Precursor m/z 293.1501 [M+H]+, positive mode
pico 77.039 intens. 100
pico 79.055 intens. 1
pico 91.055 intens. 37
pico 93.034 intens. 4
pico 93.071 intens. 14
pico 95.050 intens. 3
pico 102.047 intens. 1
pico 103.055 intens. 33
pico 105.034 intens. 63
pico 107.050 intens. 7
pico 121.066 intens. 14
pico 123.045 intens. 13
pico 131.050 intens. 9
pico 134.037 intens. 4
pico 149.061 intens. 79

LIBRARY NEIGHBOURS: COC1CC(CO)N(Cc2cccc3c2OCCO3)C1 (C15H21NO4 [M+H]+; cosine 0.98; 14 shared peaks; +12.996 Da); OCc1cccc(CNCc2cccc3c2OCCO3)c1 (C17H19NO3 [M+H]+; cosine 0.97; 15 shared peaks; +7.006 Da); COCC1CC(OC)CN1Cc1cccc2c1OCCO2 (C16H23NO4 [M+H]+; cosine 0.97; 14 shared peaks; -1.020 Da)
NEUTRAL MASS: 292.1423
FORMULA: C15H20N2O4
SMILES: C1(C)OCCN(Cc2cccc3c2OCCO3)C1C(N)=O
NAME: (2R,3S)-4-[(2,3-dihydro-1,4-benzodioxin-5-yl)methyl]-2-methylmorpholine-3-carboxamide
INSTRUMENT: Bruker timsTOF Pro 2
COLLISION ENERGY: 60 eV
CCS: 162.1
